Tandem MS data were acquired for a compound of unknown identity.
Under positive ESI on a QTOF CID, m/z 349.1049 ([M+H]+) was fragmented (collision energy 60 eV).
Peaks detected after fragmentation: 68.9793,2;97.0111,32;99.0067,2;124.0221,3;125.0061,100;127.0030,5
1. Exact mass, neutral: 348.0966
2. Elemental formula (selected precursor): C17H21N2O2S2+
3. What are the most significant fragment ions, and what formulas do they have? 125.0061 C6H5OS+; 97.0111 C5H5S+
4. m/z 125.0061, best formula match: C6H5OS+
5. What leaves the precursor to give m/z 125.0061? C11H16N2OS
6. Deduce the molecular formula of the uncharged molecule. C17H20N2O2S2
7. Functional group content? amide, thiophene
8. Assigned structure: Cc1cscc1C(=O)NCC(NC(=O)c1cscc1C)C1CC1
